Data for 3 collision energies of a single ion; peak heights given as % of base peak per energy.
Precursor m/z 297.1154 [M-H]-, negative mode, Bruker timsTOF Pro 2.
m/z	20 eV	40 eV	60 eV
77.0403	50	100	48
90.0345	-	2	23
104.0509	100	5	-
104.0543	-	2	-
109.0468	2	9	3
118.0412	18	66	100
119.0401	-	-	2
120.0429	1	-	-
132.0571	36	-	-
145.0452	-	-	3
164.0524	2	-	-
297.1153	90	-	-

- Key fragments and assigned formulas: 132.0571 C7H6N3-, 118.0412 C6H4N3-
- What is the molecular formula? C16H15FN4O
- Identify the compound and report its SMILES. O=C(Cn1nnc2ccccc21)NCCc1cccc(F)c1
